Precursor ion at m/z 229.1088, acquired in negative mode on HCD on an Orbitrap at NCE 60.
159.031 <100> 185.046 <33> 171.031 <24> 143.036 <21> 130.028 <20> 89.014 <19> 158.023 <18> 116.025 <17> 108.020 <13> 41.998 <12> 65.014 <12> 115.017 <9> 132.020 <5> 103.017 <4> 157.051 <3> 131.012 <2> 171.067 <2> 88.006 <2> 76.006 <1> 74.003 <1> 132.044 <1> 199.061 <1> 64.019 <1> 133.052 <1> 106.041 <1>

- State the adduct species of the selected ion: [M-H]-
- Possible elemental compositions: C12H22S2 (-0.9 ppm), C7H14F4N4 (+2.7 ppm), C11H18O5 (+2.8 ppm), C12H14N4O (-3.0 ppm)
- Which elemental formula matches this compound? C12H14N4O
- Identify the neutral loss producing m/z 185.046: C3H8
- RDBE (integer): 8
- What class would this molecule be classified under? Organoheterocyclic compounds / Imidazopyrazines
- Structure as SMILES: C#Cc1cnc2[nH]c(=O)n(C(CC)CC)c2n1
- So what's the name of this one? Tirasemtiv
